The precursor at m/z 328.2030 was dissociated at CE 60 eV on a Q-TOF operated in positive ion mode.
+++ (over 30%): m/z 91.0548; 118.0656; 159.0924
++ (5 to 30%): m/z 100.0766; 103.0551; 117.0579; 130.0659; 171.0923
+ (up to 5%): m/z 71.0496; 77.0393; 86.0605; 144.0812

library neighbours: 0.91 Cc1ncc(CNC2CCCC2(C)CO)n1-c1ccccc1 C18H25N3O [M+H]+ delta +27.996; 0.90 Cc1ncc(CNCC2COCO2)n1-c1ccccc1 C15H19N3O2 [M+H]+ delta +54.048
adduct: [M+H]+
candidate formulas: C16H26FN3O3 (-0.3 ppm), C14H28F3N3S (+0.4 ppm), C10H27FN7O2P (+2.9 ppm), C19H25N3O2 (+3.2 ppm); 27 CHNOPSFCl formulas within 10 ppm
formula: C19H25N3O2
fragments: 171.0923 C11H11N2+, 159.0924 C10H11N2+, 100.0766 C5H10NO+, 91.0548 C7H7+, 77.0393 C6H5+
diagnostic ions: 100.0766 = methylene-morpholinium; 77.0393 = phenyl
groups: tertiary amine, benzene ring, morpholine, imidazole
name: 4-[(2-methyl-1-phenyl-1H-imidazol-5-yl)methyl]-2-(oxolan-2-yl)morpholine
smiles: Cc1ncc(CN2CCOC(C3CCCO3)C2)n1-c1ccccc1
